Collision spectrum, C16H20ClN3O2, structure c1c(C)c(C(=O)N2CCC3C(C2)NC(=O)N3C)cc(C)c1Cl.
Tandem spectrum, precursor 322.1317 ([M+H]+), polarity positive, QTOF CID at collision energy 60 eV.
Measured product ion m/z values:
77.0392/55% = C6H5+
102.0470/6% = C8H6+
103.0547/100% = C8H7+
139.0313/90% = C8H8Cl+
167.0265/23% = C9H8ClO+
